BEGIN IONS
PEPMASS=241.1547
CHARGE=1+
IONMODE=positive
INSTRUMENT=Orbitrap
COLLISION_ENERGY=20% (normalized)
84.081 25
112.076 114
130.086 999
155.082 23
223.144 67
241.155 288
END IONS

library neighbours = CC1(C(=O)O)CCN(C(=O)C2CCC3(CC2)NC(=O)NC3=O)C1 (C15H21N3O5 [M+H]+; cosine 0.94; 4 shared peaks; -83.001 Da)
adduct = [M+H]+
neutral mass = 240.1474
formula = C12H20N2O3
fragments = 223.144 C12H19N2O2+, 130.086 C6H12NO2+, 112.076 C6H10NO+
diagnostic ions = 84.081 = tetrahydropyridinium (piperidine type)
smiles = O=C(O)C1CCCN(C(=O)NC2CCCC2)C1
